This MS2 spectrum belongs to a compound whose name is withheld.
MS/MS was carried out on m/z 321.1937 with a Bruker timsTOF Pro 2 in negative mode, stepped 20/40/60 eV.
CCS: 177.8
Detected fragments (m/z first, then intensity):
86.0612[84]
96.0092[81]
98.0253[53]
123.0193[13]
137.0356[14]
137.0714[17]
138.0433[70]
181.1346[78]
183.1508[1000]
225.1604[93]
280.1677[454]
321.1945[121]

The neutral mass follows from [M-H]- as 321.1937 + 1.0073 = 322.2010 Da.
Elemental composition C16H26N4O3 (+1.5 ppm, RDBE 6), picked from 19 formulas within 10 ppm.
Interpretation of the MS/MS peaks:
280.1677 C14H22N3O3-, loss of acetonitrile (C2H3N)
183.1508 C10H19N2O-, loss of C6H6N2O2
181.1346 C10H17N2O-, loss of C6H8N2O2
138.0433 C6H6N2O2-, loss of C10H19N2O
86.0612 C4H8NO-, loss of C12H17N3O2
Give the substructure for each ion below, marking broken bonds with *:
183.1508 *N1CCCC(CNC(=O)C(C)C)C1
181.1346 *N1CCCC(CNC(=O)C(C)C)C1
138.0433 *C(=O)Nc1c(C)noc1C
86.0612 *NC(=O)C(C)C
Assigned: N-(3,5-dimethyl-1,2-oxazol-4-yl)-3-[(2-methylpropanamido)methyl]piperidine-1-carboxamide / C16H26N4O3 / Cc1noc(C)c1NC(=O)N1CCCC(CNC(=O)C(C)C)C1
